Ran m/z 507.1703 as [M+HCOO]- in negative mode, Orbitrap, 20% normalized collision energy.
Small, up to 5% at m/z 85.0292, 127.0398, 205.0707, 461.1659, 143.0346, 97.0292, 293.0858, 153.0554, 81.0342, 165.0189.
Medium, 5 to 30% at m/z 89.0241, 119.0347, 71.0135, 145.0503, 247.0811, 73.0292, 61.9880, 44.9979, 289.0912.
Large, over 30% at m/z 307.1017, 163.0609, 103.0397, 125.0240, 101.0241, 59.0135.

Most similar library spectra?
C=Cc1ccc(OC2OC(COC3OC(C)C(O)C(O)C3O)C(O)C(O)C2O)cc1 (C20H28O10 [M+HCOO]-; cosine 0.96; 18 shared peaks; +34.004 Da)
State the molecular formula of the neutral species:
C20H30O12
Can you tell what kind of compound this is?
Carbohydrates and carbohydrate conjugates
SMILES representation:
COc1ccc(OC2OC(COC3OC(C)C(O)C(O)C3O)C(O)C(O)C2O)cc1OC
